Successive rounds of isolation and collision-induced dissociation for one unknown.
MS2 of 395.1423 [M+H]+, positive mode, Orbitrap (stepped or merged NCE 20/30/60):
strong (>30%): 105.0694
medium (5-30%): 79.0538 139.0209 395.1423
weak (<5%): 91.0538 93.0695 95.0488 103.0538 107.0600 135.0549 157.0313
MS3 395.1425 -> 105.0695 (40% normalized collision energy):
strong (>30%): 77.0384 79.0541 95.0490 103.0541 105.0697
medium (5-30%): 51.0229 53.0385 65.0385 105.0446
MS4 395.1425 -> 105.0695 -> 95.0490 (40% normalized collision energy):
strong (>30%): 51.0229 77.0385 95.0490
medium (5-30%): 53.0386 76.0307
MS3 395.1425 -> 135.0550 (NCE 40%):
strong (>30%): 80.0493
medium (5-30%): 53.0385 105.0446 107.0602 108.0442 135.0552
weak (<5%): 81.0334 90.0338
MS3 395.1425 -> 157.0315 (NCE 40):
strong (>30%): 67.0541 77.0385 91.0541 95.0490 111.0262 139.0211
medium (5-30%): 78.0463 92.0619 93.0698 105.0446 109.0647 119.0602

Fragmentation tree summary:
C22H23N2O3S+ -(C14H14N2O3S)-> C8H9+
C22H23N2O3S+ -(C15H16O2S)-> C7H7N2O+
C22H23N2O3S+ -(C15H14N2O)-> C7H9O2S+
{"formula": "C22H22N2O3S", "smiles": "Cc1ccc(COc2cccc(C=NNS(=O)(=O)c3ccc(C)cc3)c2)cc1", "name": "4-methyl-N'-{3-[(4-methylbenzyl)oxy]benzylidene}benzenesulfonohydrazide"}
